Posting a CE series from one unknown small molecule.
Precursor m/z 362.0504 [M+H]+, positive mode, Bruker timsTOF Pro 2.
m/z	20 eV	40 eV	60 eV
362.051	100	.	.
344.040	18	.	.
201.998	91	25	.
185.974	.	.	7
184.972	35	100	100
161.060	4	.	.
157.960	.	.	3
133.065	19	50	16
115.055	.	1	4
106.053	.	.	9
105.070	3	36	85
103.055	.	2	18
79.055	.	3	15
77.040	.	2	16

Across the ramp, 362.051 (C16H17BrN3O2+) is the base peak at the low end and 184.972 (C6H6BrN2+) at the high end.
FRAGMENTS: 344.040 C16H15BrN3O+, 201.998 C6H9BrN3+, 184.972 C6H6BrN2+, 133.065 C9H9O+, 105.070 C8H9+, 103.055 C8H7+, 79.055 C6H7+, 77.040 C6H5+
FORMULA: C16H16BrN3O2
SMILES: CC(NC(=O)C1COc2ccccc2C1)c1ncc(Br)cn1
NAME: N-[1-(5-bromopyrimidin-2-yl)ethyl]-3,4-dihydro-2H-1-benzopyran-3-carboxamide
